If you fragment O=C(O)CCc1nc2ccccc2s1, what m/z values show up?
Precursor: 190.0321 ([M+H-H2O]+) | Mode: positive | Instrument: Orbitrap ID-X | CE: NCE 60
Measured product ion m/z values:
large (30-100%): 109.0109	148.0220 [C8H6NS+]	44.9794	162.0380 [C9H8NS+]
medium (5-30%): 62.9900	65.0386	46.9951	62.0186
